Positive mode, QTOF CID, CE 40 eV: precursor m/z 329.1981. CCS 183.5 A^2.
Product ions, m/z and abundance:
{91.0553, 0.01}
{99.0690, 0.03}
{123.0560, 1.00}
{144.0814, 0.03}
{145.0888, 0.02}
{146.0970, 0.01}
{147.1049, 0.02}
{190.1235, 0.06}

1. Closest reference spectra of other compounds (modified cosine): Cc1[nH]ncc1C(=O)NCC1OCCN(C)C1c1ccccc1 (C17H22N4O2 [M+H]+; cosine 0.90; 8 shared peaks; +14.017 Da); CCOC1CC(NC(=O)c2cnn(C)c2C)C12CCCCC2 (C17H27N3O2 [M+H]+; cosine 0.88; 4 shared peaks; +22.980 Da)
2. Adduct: [M+H]+
3. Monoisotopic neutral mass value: 328.1899
4. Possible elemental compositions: C18H24N4O2 (+2.7 ppm), C14H29FO7 (+3.3 ppm), C10H28N6O4S (+4.7 ppm), C10H29ClN8S (-4.9 ppm); 29 CHNOPSFCl formulas within 10 ppm
5. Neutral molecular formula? C18H24N4O2
6. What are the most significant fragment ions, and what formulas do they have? 190.1235 C12H16NO+, 123.0560 C6H7N2O+
7. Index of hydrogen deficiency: 9
8. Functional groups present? amide, tertiary amine, benzene ring, morpholine, pyrazole
9. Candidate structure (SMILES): c1cccc(C2C(CNC(=O)c3cn(C)nc3C)OCCN2C)c1
